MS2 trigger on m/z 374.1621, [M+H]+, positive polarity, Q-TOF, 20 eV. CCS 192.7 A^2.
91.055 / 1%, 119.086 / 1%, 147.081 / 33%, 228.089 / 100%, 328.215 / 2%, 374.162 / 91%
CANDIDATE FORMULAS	C19H24N3O3P (-1.9 ppm), C21H19N5O2 (+2.5 ppm), C14H29Cl2N3O4 (+3.5 ppm), C18H29ClNO3P (-6.8 ppm), C21H24FNO2S (+9.8 ppm); 74 CHNOPSFCl formulas within 10 ppm
FORMULA	C21H19N5O2
PRECURSOR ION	C21H20N5O2+
FRAGMENTS	228.089 C11H10N5O+, 147.081 C10H11O+
SMILES	c1ccccc1-n1ncc2c(=O)[nH]c(NC3CCCOc4ccccc43)nc21
